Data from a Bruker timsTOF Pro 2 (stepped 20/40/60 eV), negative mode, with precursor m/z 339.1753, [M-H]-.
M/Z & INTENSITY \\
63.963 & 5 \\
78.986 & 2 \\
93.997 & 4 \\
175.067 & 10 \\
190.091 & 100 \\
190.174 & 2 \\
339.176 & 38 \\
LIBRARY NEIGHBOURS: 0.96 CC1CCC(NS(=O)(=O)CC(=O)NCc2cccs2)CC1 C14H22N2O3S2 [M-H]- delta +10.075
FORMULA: C17H28N2O3S
RDBE: 5
NAME: 2-[(4-methylcyclohexyl)sulfamoyl]-N-{tricyclo[3.2.1.0,2,4]octan-3-yl}acetamide
SMILES: CC1CCC(NS(=O)(=O)CC(=O)NC2C3C4CCC(C4)C23)CC1
